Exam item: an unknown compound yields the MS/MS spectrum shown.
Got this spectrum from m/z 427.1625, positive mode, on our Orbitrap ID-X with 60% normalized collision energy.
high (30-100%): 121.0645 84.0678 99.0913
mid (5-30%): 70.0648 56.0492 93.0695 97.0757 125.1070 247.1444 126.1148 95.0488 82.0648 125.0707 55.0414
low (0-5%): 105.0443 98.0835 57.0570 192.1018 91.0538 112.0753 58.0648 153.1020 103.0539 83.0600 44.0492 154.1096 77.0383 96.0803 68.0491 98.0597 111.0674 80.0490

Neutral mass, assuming [M+H]+: 427.1625 - 1.0073 = 426.1552 Da.
Of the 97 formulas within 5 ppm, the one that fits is C21H23ClN6O2 (-4.4 ppm, RDBE 13).
Fragment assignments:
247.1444 C14H19N2O2+, loss of C7H5ClN4
125.1070 C7H13N2+, loss of C14H11ClN4O2
121.0645 C8H9O+, loss of C13H15ClN6O
99.0913 C5H11N2+, loss of C16H13ClN4O2
97.0757 C5H9N2+, loss of C16H15ClN4O2
93.0695 C7H9+, loss of C14H15ClN6O2
84.0678 C4H8N2+, loss of C17H16ClN4O2
70.0648 C4H8N+, loss of C17H16ClN5O2
56.0492 C3H6N+, loss of C18H18ClN5O2
Portions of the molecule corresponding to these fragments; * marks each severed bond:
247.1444 *CN1CCN(C(=O)C(C)Oc2ccccc2)CC1
121.0645 *C(C)Oc1ccccc1
99.0913 *CN1CCN(*)CC1
97.0757 *CN1CCN(*)CC1
Our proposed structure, CC(Oc1ccccc1)C(=O)N1CCN(Cc2nnnn2-c2ccc(Cl)cc2)CC1, matches the formula C21H23ClN6O2.
Why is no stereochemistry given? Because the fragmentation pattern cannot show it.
